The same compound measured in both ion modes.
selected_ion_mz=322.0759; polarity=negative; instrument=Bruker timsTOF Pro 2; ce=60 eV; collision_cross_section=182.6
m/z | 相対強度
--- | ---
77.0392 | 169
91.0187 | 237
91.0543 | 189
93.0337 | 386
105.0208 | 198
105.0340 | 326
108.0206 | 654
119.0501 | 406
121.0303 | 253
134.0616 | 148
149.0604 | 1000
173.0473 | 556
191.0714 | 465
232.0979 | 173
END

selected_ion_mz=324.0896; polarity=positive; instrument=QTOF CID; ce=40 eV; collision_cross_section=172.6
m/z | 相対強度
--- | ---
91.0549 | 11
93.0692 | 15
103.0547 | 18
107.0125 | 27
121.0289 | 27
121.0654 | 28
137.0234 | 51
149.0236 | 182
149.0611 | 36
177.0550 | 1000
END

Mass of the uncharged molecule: 323.0832 from 322.0759 as [M-H]-; 323.0823 from 324.0896 as [M+H]+.
Neutral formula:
C15H17NO5S
Note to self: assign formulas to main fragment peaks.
from the [M+H]+ precursor, 177.0550 C10H9O3+; 149.0611 C9H9O2+; 149.0236 C8H5O3+; 137.0234 C7H5O3+
SMILES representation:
O=C(NC1(C(=O)O)CCSC1)c1ccc2c(c1)OCCCO2
